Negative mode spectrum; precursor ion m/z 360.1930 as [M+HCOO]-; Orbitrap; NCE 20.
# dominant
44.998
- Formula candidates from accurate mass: C18H25N3O2 (+0.4 ppm), C10H27ClFN7O (-0.5 ppm), C11H25N9S (-1.8 ppm), C13H28F3N3S (-2.6 ppm), C16H30NO3P (-4.9 ppm); 11 CHNOPSFCl formulas within 5 ppm
- Empirical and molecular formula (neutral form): C18H25N3O2
- Canonical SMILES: Cc1cccc(C)c1CCNC(=O)N1CCN(C2CC2)C(=O)C1
